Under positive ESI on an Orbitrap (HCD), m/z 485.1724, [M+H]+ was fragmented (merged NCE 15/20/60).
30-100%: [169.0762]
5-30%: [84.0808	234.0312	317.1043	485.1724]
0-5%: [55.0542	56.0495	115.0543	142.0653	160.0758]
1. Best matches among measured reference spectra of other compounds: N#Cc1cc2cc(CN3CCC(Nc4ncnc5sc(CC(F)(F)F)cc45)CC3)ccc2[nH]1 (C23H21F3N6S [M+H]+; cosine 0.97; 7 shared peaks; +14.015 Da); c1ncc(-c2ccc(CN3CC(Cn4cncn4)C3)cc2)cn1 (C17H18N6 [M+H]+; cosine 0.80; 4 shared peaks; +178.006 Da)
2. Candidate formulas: C12H33ClN8O6S2 (-0.4 ppm), C17H27ClF2N6O6 (+0.5 ppm), C24H23F3N6S (-1.2 ppm); 182 CHNOPSFCl formulas within 5 ppm
3. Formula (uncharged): C24H23F3N6S
4. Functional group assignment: tertiary amine; nitrile; benzene ring; indole; piperidine; thiophene; pyrimidine
5. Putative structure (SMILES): Cc1c(CN2CCC(Nc3ncnc4sc(CC(F)(F)F)cc34)CC2)ccc2[nH]c(C#N)cc12
